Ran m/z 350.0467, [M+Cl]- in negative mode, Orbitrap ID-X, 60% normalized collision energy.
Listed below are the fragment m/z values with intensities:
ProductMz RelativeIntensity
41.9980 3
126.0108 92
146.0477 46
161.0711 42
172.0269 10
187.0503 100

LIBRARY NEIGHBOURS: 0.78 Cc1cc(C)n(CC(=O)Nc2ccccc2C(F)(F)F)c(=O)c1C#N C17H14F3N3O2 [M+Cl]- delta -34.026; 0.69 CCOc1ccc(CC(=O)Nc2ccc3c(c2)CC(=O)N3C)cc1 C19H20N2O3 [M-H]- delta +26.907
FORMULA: C16H14ClN3O2
SMILES: CN1C(=O)Cc2cc(NC(=O)Nc3cccc(Cl)c3)ccc21
